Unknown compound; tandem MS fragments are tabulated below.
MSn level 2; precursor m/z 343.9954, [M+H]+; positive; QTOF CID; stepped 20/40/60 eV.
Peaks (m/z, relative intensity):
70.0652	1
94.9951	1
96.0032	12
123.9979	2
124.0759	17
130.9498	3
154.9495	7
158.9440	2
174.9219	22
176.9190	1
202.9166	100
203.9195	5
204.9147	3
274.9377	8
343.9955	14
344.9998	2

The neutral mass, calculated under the [M+H]+ assumption, is 343.9954 - 1.0073 = 342.9881 Da.
Elemental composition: C13H14BrNO3S, +1.0 ppm, RDBE 7.
Major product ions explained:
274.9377 C9H8BrO3S+, loss of C4H7N
202.9166 C6H4BrOS+, loss of C7H11NO2
174.9219 C5H4BrS+, loss of C8H11NO3
154.9495 C6H4Br+, loss of C7H11NO3S
124.0759 C7H10NO+, loss of C6H5BrO2S
96.0032 C5H4S+, loss of C8H11BrNO3
Likely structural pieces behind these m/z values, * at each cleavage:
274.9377 *C(=O)CCS(=O)(=O)c1cccc(Br)c1
154.9495 *c1cccc(Br)c1
124.0759 *CCC(=O)N(C)CC#C
Best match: 3-(3-bromobenzenesulfonyl)-N-methyl-N-(prop-2-yn-1-yl)propanamide (C13H14BrNO3S), SMILES C#CCN(C)C(=O)CCS(=O)(=O)c1cccc(Br)c1
